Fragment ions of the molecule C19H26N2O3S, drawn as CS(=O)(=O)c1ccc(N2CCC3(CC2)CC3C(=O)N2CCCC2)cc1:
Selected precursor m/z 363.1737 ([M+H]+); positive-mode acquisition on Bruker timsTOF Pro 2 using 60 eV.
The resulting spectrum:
{72.081/35.1, 77.039/15.1, 79.054/28.3, 81.070/30.8, 98.060/17.8, 104.050/15.6, 105.058/100.0, 119.074/41.5, 170.097/11.1, 182.028/14.6, 184.043/83.2, 198.059/34.5}
